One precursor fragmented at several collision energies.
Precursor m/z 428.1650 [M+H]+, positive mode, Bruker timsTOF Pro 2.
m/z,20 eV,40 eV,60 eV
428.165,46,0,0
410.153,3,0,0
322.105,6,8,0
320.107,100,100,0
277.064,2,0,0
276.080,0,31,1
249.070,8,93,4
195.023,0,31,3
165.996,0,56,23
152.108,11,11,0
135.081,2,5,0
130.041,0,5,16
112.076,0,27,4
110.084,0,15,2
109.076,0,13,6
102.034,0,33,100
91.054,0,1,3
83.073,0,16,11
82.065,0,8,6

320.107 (C15H18N3O3S+) dominates at low energy and 102.034 (C7H4N+) at high energy.
Annotate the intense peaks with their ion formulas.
320.107 C15H18N3O3S+, 276.080 C13H14N3O2S+, 165.996 C7H4NO2S+, 152.108 C9H14NO+, 112.076 C6H10NO+, 110.084 C6H10N2+, 109.076 C6H9N2+, 102.034 C7H4N+
So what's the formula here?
C22H25N3O4S
Translate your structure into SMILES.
Cc1ccc(OCCNC(=O)C2CCN(S(=O)(=O)c3ccc(C#N)cc3)CC2)cc1
